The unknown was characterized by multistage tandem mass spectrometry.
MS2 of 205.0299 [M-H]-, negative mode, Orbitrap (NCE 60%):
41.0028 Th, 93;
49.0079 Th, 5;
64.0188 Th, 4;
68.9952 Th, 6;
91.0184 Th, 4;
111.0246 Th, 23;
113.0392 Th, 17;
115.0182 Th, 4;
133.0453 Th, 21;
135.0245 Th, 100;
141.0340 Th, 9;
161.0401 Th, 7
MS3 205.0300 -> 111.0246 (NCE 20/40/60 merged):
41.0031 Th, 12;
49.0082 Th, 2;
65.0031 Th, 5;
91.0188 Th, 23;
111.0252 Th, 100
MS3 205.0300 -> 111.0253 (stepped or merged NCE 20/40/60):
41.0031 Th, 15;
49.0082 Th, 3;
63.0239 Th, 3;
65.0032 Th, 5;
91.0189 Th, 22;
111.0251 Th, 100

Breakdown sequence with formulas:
C11H6FO3- -(C5H2O2)-> C6H4FO-
C11H6FO3- -(C5H2O2)-> C6H4FO-
FORMULA: C11H7FO3
SMILES: O=C(O)c1cc(F)ccc1-c1ccoc1
